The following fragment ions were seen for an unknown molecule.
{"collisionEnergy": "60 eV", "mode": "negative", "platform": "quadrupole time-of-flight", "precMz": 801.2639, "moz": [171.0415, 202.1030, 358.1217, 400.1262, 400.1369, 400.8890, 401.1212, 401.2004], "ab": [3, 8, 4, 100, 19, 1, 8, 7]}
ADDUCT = [2M-H]-
FORMULA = C21H18F3N3O2
SMILES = O=C(Nc1ccc2[nH]c(C3CCCO3)nc2c1)C1CC1c1cc(F)c(F)c(F)c1
